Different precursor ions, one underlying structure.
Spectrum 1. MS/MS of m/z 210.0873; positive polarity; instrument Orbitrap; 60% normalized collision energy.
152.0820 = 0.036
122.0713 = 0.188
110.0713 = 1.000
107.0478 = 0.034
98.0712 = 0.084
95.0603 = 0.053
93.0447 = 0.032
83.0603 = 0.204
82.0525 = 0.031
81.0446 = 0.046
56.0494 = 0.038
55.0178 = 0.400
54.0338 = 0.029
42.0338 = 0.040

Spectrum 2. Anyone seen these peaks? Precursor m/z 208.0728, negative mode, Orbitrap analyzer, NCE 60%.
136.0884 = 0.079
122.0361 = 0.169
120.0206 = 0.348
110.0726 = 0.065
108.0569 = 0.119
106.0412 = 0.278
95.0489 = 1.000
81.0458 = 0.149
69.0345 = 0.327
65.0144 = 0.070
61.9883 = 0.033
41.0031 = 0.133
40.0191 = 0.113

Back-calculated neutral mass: 209.0800 from 210.0873 as [M+H]+, 209.0801 from 208.0728 as [M-H]-.
What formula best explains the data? C9H11N3O3
Major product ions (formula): from the [M+H]+ precursor, 122.0713 C6H8N3+; 110.0713 C5H8N3+; 95.0603 C5H7N2+; 83.0603 C4H7N2+; 55.0178 C3H3O+
SMILES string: Cc1cc2n(n1)CCC(=O)N2CC(=O)O
Known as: 2-{2-methyl-5-oxo-4H,5H,6H,7H-pyrazolo[1,5-a]pyrimidin-4-yl}acetic acid
